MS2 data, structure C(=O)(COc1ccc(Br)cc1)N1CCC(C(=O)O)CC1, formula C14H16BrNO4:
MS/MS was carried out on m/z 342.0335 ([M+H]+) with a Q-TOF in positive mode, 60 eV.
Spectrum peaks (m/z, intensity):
+++ [30-100%]: 156.9474 126.0921 [C7H12NO+] 114.0563 [C5H8NO2+] 84.0807 [C5H10N+] 82.0653 [C5H8N+] | ++ [5-30%]: 154.9496 [C6H4Br+] 128.0715 [C6H10NO2+] 78.0461 [C6H6+]
